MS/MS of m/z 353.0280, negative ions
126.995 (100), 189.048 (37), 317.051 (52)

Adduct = [M+Cl]-
Candidate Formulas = C10H16F2O7S (+0.4 ppm), C16H15ClN2OS (-2.4 ppm), C17H16ClO2P (+3.0 ppm), C8H14Cl2F2N6O (+3.7 ppm); 38 CHNOPSFCl formulas within 5 ppm
Formula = C16H15ClN2OS
Smiles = c1(Cl)ccc(OCCSCc2nc3ccccc3[nH]2)cc1
Instrument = Orbitrap ID-X
Collision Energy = NCE 15/20/60 merged
